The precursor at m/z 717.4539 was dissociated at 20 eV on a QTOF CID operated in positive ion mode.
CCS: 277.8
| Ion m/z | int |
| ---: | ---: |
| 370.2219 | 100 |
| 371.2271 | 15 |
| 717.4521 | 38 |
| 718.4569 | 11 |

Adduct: [2M+Na]+
Formula: C18H29N5O2
Fragments: 370.2219 C18H29N5NaO2+
